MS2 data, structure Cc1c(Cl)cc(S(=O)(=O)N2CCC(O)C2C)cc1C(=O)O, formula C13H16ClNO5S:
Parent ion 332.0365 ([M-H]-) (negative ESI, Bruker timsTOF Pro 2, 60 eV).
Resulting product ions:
small peaks, ≤ 5 %: 78.9737 80.0496
mid-size peaks, 5–30 %: 63.9626 79.9796 98.0605 100.0765 141.0111 203.9848
big peaks, > 30 %: 125.0159 188.9783 203.9896
